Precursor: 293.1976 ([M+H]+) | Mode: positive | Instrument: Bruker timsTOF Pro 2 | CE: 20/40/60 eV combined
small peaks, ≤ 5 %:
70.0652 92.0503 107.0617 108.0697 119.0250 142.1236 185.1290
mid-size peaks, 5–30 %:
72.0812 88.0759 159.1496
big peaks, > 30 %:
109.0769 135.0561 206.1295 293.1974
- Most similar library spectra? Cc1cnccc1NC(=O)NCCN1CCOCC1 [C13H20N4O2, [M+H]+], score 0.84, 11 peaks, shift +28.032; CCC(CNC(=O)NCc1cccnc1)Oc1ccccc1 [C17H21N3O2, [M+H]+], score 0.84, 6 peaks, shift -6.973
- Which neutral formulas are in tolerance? C8H24N10S (-1.0 ppm), C15H24N4O2 (+1.4 ppm), C12H25FN4O3 (-2.6 ppm), C13H23F3N4 (+9.7 ppm); 10 CHNOPSFCl formulas within 10 ppm
- Empirical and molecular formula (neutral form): C15H24N4O2
- Annotated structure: Cc1cc(NC(=O)NCC(C)(C)N2CCOCC2)ccn1
